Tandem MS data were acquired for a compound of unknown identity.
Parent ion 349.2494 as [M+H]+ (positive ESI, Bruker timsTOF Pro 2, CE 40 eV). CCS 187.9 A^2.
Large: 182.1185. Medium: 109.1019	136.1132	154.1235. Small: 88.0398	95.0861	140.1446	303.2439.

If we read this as [M+H]+, the neutral should be 349.2494 - 1.0073 = 348.2421 Da.
At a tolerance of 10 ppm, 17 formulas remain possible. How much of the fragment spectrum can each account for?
C20H32N2O3 +2.4 ppm, 100%
C14H33N6O2P +5.3 ppm, 100%
C13H29FN8O2 +6.8 ppm, 100%
C15H30F2N6O -8.0 ppm, 97%
Coverage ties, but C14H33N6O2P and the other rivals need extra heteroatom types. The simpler C20H32N2O3 is right (+2.4 ppm; RDBE 6).
Here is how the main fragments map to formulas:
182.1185 C10H16NO2+, loss of C10H17NO
154.1235 C9H16NO+, loss of C11H17NO2
140.1446 C9H18N+, loss of C11H15NO3
136.1132 C9H14N+, loss of C11H19NO3
109.1019 C8H13+, loss of C12H20N2O3
88.0398 C3H6NO2+, loss of C17H27NO
Assign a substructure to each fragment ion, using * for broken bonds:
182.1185 *CN1C(C(=O)O)CC2CCCCC21
154.1235 *C(=O)C1CC2CCCCC2N1*
140.1446 *N1CCCC2CCCCC21
136.1132 *N1CCCC2CCCCC21
What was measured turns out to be O=C(O)C1CC2CCCCC2N1CC(=O)N1CCCC2CCCCC21, i.e. C20H32N2O3.
